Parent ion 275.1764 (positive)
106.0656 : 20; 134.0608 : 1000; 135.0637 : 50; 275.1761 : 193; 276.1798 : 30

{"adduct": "[M+H]+", "candidate_formulas": "C9H22N8S (+1.1 ppm), C16H22N2O2 (+3.6 ppm), C9H19FN8O (+9.3 ppm), C11H20F2N6 (-9.6 ppm); 10 CHNOPSFCl formulas within 10 ppm", "formula": "C16H22N2O2", "precursor_ion": "C16H23N2O2+", "smiles": "O=C(CCc1ccccn1)NCC12CCCC1OCC2", "instrument": "Bruker timsTOF Pro 2", "collision_energy": "20 eV"}
